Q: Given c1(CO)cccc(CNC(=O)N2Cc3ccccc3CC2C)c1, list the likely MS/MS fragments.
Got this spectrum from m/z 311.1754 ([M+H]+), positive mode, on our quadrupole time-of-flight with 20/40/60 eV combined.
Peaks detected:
+++ (over 30%): 91.054, 131.086, 146.097, 293.165 | ++ (5 to 30%): 77.039, 105.070, 117.059, 121.065, 128.063, 129.070, 131.073, 144.081, 148.113, 250.159, 311.176
Collision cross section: 178.2
